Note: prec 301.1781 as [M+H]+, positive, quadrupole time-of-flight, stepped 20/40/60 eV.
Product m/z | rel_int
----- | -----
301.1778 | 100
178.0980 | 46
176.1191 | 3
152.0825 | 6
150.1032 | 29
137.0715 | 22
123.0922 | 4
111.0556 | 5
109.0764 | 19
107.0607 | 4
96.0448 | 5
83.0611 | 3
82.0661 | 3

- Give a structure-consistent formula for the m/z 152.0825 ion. C7H10N3O+
- MolecularFormula: C15H20N6O
- How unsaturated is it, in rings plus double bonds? 9
- Which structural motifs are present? methoxy, aniline nitrogen, piperazine, pyrimidine
- Structure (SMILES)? COc1cc(N2CCN(c3nc(C)ncc3C)CC2)ncn1
